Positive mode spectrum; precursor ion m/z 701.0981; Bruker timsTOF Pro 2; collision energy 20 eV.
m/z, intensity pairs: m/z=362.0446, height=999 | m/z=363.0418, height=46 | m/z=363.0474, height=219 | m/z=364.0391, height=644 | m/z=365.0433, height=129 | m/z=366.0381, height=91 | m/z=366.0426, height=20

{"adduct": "[2M+Na]+", "neutral_mass": "339.0541", "formula": "C15H15Cl2N3O2", "precursor_ion": "C30H30Cl4N6NaO4+"}
